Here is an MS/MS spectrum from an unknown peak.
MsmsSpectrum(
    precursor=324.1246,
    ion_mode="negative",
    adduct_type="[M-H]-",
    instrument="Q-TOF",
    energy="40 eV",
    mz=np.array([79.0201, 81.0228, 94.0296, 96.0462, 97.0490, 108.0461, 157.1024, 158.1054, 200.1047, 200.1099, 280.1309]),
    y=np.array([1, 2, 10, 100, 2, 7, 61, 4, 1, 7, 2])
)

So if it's [M-H]-, the molecule itself is 324.1246 + 1.0073 = 325.1319 Da.
Formula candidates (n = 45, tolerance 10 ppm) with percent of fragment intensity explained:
C12H19N7O2S -0.7 ppm, 98%
C19H19NO4 +1.4 ppm, 96%
C9H17F2N7O4 +2.7 ppm, 99%
C9H20FN7O3S -4.2 ppm, 99%
Tied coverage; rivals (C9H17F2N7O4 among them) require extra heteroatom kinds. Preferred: C19H19NO4, +1.4 ppm, RDBE 11.
Formulas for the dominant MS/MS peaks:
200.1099 C13H14NO-, loss of C6H4O3
157.1024 C12H13-, loss of C7H5NO4
108.0461 C6H6NO-, loss of C13H12O3
96.0462 C5H6NO-, loss of C14H12O3
94.0296 C5H4NO-, loss of C14H14O3
Structural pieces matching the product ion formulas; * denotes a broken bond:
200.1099 *NC(=O)C1CC12CCCc1ccccc12
157.1024 *C1CC12CCCc1ccccc12
96.0462 *NCc1ccc(*)o1
94.0296 *NCc1ccc(*)o1
The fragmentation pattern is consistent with O=C(O)c1ccc(CNC(=O)C2CC23CCCc2ccccc23)o1, formula C19H19NO4.
